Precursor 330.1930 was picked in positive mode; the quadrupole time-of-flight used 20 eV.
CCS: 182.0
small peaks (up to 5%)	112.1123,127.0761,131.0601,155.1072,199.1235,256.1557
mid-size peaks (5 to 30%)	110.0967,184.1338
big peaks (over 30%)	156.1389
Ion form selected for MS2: [M+H]+
Identify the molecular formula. C17H23N5O2
SMILES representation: CCOC(=O)C1(NCc2nnnn2-c2ccccc2)CCCCC1
